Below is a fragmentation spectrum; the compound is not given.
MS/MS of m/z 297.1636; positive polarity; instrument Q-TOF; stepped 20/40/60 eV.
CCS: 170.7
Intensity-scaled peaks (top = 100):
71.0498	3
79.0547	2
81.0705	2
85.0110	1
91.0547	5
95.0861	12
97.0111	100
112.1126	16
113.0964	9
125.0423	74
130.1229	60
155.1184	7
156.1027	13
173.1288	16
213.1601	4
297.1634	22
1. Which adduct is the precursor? [M+H]+
2. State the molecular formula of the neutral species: C15H24N2O2S
3. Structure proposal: C(CC)(NC(=O)N1CCCC1(CC)CO)c1cccs1
